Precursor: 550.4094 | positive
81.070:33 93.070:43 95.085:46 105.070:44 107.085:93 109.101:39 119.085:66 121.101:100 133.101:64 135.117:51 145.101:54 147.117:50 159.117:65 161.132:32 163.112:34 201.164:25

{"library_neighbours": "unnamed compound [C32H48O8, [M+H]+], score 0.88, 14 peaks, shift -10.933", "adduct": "[M+NH4]+", "formula": "C32H52O6", "fragments": "121.101 C9H13+; 119.085 C9H11+; 107.085 C8H11+", "rdbe": "7", "class": "Prenol lipids / Triterpenoids", "groups": "ester; ketone; alcohol; steroid-type tetracycle", "name": "alisol A 24-acetate", "smiles": "OC(CC(C)C1=C2CC(O)C3C4(C)CCC(=O)C(C)(C)C4CCC3(C)C2(C)CC1)C(OC(C)=O)C(C)(C)O", "main_genus": "Alisma", "instrument": "Orbitrap ID-X", "collision_energy": "NCE 60%"}
